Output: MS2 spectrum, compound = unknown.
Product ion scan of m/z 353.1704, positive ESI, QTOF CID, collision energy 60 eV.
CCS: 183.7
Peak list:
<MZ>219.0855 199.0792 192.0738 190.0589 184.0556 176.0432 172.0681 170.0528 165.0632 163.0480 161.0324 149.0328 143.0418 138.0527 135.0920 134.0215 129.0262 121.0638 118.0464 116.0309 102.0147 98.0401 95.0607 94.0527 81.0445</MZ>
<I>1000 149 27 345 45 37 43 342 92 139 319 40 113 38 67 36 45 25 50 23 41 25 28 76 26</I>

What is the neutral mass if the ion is [M+H]+? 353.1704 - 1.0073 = 352.1631 Da.
With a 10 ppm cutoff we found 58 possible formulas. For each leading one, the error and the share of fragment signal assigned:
C13H20F4N6O -1.0 ppm, 99%
C11H25N6O5P +2.0 ppm, 94%
C16H19F3N6 +2.3 ppm, 100%
C13H23F3N6S -7.3 ppm, 99%
Coverage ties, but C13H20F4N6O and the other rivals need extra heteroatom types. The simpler C16H19F3N6 is right (+2.3 ppm; RDBE 9).
Fragment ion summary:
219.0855 C8H10F3N4+, loss of C8H10N2
199.0792 C8H9F2N4+, loss of C8H11FN2
190.0589 C7H7F3N3+, loss of C9H13N3
170.0528 C7H6F2N3+, loss of C9H14FN3
161.0324 C6H4F3N2+, loss of C10H16N4
135.0920 C8H11N2+, loss of C8H9F3N4
129.0262 C5H3F2N2+, loss of C11H17FN4
Rough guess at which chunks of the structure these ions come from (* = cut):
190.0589 *c1nc(N(C)C)cc(C(F)(F)F)n1
Taken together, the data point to 2-{1-cyclopropyl-1H,4H,5H,6H,7H-imidazo[4,5-c]pyridin-5-yl}-N,N-dimethyl-6-(trifluoromethyl)pyrimidin-4-amine (C16H19F3N6; CN(C)c1cc(C(F)(F)F)nc(N2CCc3c(ncn3C3CC3)C2)n1).
